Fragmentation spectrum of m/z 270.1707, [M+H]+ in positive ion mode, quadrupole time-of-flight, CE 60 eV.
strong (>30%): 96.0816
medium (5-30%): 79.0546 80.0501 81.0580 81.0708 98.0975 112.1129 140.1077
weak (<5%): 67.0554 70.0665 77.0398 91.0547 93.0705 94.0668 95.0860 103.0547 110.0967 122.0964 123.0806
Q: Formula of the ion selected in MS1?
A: C14H24NO4+
Q: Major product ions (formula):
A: 140.1077 C8H14NO+; 112.1129 C7H14N+; 98.0975 C6H12N+; 96.0816 C6H10N+; 81.0708 C6H9+; 81.0580 C5H7N+; 80.0501 C5H6N+; 79.0546 C6H7+
Q: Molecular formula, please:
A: C14H23NO4
Q: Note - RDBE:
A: 4
Q: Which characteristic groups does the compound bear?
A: carboxylic acid; amide
Q: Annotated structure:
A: O=C(O)CC1CCCN(C(=O)COCC2CC2)CC1
